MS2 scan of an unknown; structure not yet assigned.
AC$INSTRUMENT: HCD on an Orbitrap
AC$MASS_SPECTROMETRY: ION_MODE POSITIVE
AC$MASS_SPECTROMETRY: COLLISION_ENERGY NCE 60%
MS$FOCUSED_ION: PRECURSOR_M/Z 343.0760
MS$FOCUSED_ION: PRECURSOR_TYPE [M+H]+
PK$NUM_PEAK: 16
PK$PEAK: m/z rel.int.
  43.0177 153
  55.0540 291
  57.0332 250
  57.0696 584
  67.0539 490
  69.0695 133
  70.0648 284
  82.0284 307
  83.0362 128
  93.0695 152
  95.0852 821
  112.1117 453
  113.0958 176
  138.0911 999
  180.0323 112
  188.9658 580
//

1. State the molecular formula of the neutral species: C13H19BrN4O2
2. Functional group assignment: alcohol, urea, piperidine, pyrimidine, aryl bromide
3. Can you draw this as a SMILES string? CC1(C)CN(C(=O)NCc2ncc(Br)cn2)CCC1O
